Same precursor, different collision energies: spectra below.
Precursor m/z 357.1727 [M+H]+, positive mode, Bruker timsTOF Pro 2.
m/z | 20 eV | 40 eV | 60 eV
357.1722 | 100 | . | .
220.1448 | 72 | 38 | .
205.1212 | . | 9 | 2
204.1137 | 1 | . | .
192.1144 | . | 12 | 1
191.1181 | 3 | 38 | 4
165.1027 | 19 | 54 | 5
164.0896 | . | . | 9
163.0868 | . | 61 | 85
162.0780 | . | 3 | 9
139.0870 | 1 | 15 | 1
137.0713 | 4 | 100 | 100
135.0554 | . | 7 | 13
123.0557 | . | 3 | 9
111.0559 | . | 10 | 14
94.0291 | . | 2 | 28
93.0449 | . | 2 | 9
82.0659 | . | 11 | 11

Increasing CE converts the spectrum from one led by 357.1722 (C19H22FN4O2+) to one led by 137.0713 (C7H9N2O+).
Question: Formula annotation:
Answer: C19H21FN4O2
Question: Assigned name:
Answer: 2-{[4-(6-ethoxypyridin-2-yl)piperazin-1-yl]methyl}-5-fluoro-1,3-benzoxazole
Question: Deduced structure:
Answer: CCOc1cccc(N2CCN(Cc3nc4cc(F)ccc4o3)CC2)n1
